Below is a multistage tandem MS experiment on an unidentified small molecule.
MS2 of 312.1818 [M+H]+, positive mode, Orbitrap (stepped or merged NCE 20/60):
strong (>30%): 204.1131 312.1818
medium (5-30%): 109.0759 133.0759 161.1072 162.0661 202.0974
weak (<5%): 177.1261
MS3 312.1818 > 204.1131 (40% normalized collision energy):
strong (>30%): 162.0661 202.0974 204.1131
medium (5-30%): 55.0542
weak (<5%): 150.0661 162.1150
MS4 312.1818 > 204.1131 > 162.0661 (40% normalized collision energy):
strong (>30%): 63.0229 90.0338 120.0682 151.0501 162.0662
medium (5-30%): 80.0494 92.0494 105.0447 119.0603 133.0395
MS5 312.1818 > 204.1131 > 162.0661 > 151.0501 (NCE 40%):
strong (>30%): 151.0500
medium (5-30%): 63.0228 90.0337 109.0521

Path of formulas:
C17H22N5O+ -(C6H8N2)-> C11H14N3O+ -(C3H6)-> C8H8N3O+
{"formula": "C17H21N5O", "smiles": "CCc1cc(C(=O)NCc2ccnc(N3CCCC3)c2)ncn1"}
